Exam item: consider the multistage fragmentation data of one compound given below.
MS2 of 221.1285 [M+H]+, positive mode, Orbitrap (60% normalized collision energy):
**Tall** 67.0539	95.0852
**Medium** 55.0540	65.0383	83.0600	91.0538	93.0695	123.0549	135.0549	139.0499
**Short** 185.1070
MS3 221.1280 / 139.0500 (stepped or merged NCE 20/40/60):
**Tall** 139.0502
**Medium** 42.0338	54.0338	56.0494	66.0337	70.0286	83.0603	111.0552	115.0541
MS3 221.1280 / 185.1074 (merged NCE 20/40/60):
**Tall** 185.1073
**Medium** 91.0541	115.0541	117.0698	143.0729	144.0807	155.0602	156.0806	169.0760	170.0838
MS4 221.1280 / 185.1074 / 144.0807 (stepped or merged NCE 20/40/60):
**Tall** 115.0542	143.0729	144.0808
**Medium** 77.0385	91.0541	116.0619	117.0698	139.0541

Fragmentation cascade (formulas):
C12H17N2O2+, minus C6H10 gives C6H7N2O2+
C12H17N2O2+, minus H4O2 gives C12H13N2+, minus C2H3N gives C10H10N+
Formula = C12H16N2O2
Smiles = n1c(C2CC3CCC2C3)c(C(=O)O)cn1C
